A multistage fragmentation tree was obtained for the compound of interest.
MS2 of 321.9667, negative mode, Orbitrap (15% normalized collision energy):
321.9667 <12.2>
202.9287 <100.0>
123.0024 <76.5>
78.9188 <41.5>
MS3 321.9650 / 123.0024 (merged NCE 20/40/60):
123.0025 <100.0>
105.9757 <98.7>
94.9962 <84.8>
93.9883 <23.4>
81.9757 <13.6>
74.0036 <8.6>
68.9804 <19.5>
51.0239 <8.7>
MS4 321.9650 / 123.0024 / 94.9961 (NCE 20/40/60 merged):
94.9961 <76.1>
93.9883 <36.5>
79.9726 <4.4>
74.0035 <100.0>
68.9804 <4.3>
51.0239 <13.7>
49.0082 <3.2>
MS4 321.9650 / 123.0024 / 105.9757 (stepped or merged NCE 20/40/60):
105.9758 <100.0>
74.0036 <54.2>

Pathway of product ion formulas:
C12H9BrN3OS-, minus C7H6BrNO gives C5H3N2S-, minus N2 gives C5H3S-
C12H9BrN3OS-, minus C7H6BrNO gives C5H3N2S-, minus H3N gives C5NS-
1. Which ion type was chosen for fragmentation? [M-H]-
2. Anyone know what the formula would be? C12H10BrN3OS
3. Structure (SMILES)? O=C(NN=Cc1ccc(Br)s1)Nc1ccccc1
4. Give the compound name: 5-bromo-2-thiophenecarbaldehyde N-phenylsemicarbazone
